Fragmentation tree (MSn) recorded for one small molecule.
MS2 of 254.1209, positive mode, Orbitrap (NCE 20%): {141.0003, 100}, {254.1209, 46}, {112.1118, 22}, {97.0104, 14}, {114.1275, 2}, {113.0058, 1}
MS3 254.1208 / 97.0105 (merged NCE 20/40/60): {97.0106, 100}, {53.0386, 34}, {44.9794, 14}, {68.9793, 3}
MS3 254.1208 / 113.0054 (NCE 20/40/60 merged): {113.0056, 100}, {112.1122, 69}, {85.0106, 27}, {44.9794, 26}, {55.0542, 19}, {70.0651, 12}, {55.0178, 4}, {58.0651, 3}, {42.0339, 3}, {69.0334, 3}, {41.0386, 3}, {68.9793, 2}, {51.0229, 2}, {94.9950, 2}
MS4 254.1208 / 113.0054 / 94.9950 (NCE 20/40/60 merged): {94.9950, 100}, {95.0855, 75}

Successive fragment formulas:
C13H20NO2S+, minus C8H15NO2 gives C5H5S+
C13H20NO2S+, minus C8H15NO gives C5H5OS+, minus H2O gives C5H3S+
Which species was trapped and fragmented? [M+H]+
What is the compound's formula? C13H19NO2S
Propose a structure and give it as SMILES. CC1CCCC(C)N1Cc1ccc(C(=O)O)s1
